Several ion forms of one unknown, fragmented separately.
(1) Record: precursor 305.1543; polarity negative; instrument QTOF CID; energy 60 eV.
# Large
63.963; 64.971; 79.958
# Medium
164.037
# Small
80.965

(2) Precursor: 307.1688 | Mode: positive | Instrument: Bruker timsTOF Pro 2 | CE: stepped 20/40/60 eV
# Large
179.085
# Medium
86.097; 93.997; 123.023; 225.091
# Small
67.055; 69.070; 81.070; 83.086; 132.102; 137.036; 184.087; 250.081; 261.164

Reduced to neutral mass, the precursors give 306.1616 from 305.1543 as [M-H]-, 306.1615 from 307.1688 as [M+H]+.
formula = C13H26N2O4S
fragments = from the [M-H]- precursor, 164.037 C5H10NO3S-, 79.958 O3S-, 64.971 HO2S-, 63.963 O2S-
smiles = CCC(C)C(NS(=O)(=O)N(C)C1CCCCC1)C(=O)O
